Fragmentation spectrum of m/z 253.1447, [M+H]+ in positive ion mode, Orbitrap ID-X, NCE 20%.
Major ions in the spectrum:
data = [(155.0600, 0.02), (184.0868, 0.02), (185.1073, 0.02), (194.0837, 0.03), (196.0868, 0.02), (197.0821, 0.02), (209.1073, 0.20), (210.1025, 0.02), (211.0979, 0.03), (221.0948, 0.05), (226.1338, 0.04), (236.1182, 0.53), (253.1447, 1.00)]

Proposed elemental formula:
C15H16N4
Structure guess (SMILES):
CC1CCN(c2cccc(-n3cccn3)c2C#N)C1
